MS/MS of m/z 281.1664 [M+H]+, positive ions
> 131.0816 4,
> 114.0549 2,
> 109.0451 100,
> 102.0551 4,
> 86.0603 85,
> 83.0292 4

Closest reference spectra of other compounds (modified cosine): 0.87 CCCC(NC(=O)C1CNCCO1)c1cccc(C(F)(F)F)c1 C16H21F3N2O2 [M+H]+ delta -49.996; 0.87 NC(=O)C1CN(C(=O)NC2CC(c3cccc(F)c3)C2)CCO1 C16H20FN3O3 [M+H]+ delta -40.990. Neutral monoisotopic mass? 280.1587. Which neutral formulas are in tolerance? C16H25O2P (-0.3 ppm), C15H21FN2O2 (+1.5 ppm), C13H26FO3P (-4.4 ppm), C10H22ClFN6 (+4.5 ppm), C18H20N2O (+5.6 ppm); 12 CHNOPSFCl formulas within 10 ppm. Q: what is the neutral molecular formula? C15H21FN2O2. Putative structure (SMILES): c1ccc(F)cc1CCC(C)N1CCOC(C(N)=O)C1. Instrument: Bruker timsTOF Pro 2. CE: 40 eV. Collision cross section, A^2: 158.9.
